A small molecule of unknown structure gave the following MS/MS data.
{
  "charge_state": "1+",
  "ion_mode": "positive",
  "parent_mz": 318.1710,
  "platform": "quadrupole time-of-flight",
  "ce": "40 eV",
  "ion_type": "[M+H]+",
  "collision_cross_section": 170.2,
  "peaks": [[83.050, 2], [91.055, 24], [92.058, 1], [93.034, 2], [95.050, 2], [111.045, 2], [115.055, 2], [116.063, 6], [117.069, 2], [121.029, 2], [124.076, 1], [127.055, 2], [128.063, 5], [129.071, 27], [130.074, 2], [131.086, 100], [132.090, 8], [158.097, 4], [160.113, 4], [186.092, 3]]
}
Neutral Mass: 317.1627
Fragments: 186.092 C12H12NO+; 160.113 C11H14N+; 158.097 C11H12N+; 131.086 C10H11+; 129.071 C10H9+; 128.063 C10H8+; 116.063 C9H8+; 91.055 C7H7+
Diagnostic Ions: 91.055 = benzyl/tropylium
Formula: C18H23NO4
Groups: amide; alcohol; benzene ring
Smiles: CN(CC1CCc2ccccc21)C(=O)C1=CC(O)C(O)C(O)C1
Name: (3R,4S,5R)-N-[(2,3-dihydro-1H-inden-1-yl)methyl]-3,4,5-trihydroxy-N-methylcyclohex-1-ene-1-carboxamide
